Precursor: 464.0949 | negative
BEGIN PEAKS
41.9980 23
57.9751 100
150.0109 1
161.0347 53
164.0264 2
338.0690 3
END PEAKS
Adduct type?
[M-H]-
Candidate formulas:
C19H19N3O11 (+0.5 ppm), C22H20N5O3PS (-0.6 ppm), C23H20ClN5O2S (-1.0 ppm), C14H20ClF4N5O6 (-3.5 ppm); 167 CHNOPSFCl formulas within 5 ppm
Suggest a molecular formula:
C23H20ClN5O2S
Interpreted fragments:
41.9980 CNO-
What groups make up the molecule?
amide, benzene ring, indole, aryl chloride
Library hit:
N-(3-{[2-(5-CHLORO-1H-INDOL-3-YL)ETHYL]CARBAMOYL}PHENYL)-5-CYCLOPROPYL-1,3,4-THIADIAZOLE-2-CARBOXAMIDE
Give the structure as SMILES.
O=C(NCCc1c[nH]c2ccc(Cl)cc12)c1cccc(NC(=O)c2nnc(C3CC3)s2)c1
Instrument:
Orbitrap ID-X
CE:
60% (normalized)
